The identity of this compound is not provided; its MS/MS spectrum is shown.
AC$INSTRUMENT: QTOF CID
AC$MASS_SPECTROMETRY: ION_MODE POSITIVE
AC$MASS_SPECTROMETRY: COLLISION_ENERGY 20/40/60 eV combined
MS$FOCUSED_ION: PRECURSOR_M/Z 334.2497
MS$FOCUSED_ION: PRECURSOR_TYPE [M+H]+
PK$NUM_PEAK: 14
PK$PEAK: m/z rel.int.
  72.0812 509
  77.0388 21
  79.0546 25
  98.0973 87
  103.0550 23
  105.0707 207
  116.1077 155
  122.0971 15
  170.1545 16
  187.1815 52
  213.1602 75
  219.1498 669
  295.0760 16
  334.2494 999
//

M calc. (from [M+H]+): 334.2497 - 1.0073 = 333.2424 Da
Only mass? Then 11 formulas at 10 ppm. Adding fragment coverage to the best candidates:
C16H32FN3O3 -1.0 ppm, 48%
C19H31N3O2 +2.4 ppm, 99%
C12H28FN9O +7.0 ppm, 86%
C16H35N3O2S -7.7 ppm, 48%
C24H31N -9.7 ppm, 47%
Final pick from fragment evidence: C19H31N3O2, at +2.4 ppm, RDBE 6.
Top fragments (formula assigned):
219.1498 C13H19N2O+, loss of C6H13NO
213.1602 C11H21N2O2+, loss of C8H11N
187.1815 C10H23N2O+, loss of C9H9NO
116.1077 C6H14NO+, loss of C13H18N2O
105.0707 C8H9+, loss of C11H23N3O2
98.0973 C6H12N+, loss of C13H20N2O2
72.0812 C4H10N+, loss of C15H22N2O2
Our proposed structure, CC1CN(C(C)(C)CNC(=O)NCCc2ccccc2)CC(C)O1, matches the formula C19H31N3O2.
